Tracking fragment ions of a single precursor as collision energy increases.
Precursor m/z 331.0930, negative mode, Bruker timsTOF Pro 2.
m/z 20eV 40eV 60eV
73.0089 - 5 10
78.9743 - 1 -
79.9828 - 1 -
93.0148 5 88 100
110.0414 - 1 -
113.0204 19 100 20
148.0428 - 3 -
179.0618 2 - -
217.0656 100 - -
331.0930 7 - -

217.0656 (C8H13N2O3S-) is most intense at low collision energy but is overtaken by 93.0148 (C6H2F-) at high collision energy.
1. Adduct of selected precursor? [M-H]-
2. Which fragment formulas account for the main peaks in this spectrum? 217.0656 C8H13N2O3S-, 113.0204 C6H3F2-, 93.0148 C6H2F-, 73.0089 C6H-
3. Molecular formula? C14H18F2N2O3S
4. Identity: 2,6-difluoro-N-[2-(3-methylcyclobutanesulfonamido)ethyl]benzamide
5. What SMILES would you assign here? C(=O)(NCCNS(=O)(=O)C1CC(C)C1)c1c(F)cccc1F
